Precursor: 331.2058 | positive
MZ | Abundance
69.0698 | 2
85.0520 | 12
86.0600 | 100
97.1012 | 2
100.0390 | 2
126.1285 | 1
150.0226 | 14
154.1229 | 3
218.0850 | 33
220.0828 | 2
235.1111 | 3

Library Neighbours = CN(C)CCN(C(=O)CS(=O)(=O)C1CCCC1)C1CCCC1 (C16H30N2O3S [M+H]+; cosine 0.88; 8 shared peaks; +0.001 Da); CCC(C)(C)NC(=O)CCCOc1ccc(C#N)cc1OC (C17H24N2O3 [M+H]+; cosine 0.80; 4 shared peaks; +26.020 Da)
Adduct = [M+H]+
Formula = C16H30N2O3S
Fragments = 218.0850 C9H16NO3S+, 150.0226 C4H8NO3S+, 86.0600 C4H8NO+, 85.0520 C4H7NO+
Smiles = O=C(CS(=O)(=O)C1CCCC1)NCCNC1CCCCCC1
Instrument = Bruker timsTOF Pro 2
Collision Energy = 40 eV
Ccs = 179.2
